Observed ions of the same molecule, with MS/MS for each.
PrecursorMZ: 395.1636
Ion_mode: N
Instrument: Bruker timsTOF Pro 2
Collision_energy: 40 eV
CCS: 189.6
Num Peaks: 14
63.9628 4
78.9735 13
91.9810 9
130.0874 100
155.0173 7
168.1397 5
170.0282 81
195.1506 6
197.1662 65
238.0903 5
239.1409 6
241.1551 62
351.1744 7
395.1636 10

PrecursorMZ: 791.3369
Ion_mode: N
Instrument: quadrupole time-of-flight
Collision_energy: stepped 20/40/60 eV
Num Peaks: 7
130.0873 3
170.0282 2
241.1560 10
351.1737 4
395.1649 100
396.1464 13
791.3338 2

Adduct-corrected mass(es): 396.1709 from 395.1636 as [M-H]-, 396.1721 from 791.3369 as [2M-H]-.
{"formula": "C19H28N2O5S", "fragments": "from the [2M-H]- precursor, 395.1649 C19H27N2O5S-, 351.1737 C18H27N2O3S-, 241.1560 C12H21N2O3-, 130.0873 C6H12NO2-", "smiles": "CCC(C)C(NC(=O)C1CCN(S(=O)(=O)Cc2ccccc2)CC1)C(=O)O"}
